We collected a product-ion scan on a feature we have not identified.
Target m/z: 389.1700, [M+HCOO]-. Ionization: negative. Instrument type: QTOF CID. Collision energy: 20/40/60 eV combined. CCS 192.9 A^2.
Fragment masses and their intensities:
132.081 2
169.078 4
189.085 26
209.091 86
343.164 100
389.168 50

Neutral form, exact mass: 344.1712. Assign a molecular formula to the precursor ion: C18H24F3N2O4-. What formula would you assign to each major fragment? 343.164 C17H22F3N2O2-; 209.091 C8H12F3N2O-; 189.085 C8H11F2N2O-; 169.078 C8H10FN2O-. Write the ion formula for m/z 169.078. C8H10FN2O-. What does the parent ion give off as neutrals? CH2O2 (formic acid from the adduct) to 343.164. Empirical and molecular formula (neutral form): C17H23F3N2O2. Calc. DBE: 6. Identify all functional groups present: alcohol; urea; benzene ring; trifluoromethyl. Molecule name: 3-[(2S)-1-hydroxy-3-phenylpropan-2-yl]-1-[4-(trifluoromethyl)cyclohexyl]urea. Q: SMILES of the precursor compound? O=C(NC1CCC(C(F)(F)F)CC1)NC(CO)Cc1ccccc1.
